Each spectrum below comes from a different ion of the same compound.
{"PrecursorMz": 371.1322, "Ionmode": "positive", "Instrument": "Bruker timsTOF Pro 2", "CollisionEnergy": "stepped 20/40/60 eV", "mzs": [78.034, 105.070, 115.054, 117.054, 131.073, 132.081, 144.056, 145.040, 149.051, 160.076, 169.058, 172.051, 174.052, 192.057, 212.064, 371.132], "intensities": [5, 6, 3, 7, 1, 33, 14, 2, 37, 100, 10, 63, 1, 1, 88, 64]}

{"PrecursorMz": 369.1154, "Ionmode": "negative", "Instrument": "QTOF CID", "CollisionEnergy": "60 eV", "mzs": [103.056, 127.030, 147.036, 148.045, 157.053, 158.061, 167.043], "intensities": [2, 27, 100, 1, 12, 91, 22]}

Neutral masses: 370.1249 from 371.1322 as [M+H]+; 370.1227 from 369.1154 as [M-H]-.
FORMULA	C19H16F2N4O2
FRAGMENTS	from the [M-H]- precursor, 167.043 C8H5F2N2-; 158.061 C10H8NO-; 147.036 C8H4FN2-; 127.030 C8H3N2-
SMILES	CC(NC(=O)c1c(C(F)F)nc2ccccn12)c1ccc2c(c1)CC(=O)N2
